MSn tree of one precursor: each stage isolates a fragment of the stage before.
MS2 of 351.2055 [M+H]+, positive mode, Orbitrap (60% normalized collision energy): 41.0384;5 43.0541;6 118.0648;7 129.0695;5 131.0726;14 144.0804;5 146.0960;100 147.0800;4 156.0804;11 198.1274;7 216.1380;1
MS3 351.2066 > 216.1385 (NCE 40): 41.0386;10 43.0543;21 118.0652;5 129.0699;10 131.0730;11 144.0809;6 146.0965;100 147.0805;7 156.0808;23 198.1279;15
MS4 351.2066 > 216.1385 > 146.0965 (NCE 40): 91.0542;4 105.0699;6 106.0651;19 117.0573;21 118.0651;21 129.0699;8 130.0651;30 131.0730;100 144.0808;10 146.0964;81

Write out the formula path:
C22H27N2O2+ -(C8H9NO)-> C14H18NO+ -(C4H6O)-> C10H12N+
Provide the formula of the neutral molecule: C22H26N2O2. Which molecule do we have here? N-[2-methyl-1-(2-methylpropanoyl)-3,4-dihydro-2H-quinolin-4-yl]-N-phenylacetamide. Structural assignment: CC(=O)N(c1ccccc1)C1CC(C)N(C(=O)C(C)C)c2ccccc21.
